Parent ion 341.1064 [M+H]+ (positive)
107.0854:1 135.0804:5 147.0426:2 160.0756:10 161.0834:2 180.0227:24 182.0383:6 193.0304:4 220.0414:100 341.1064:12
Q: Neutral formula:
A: C17H16N4O2S
Q: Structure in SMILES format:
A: Cc1ccc(OCc2nn3c(-c4ccoc4C)nnc3s2)cc1C
Q: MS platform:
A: Orbitrap ID-X
Q: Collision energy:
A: 30% (normalized)
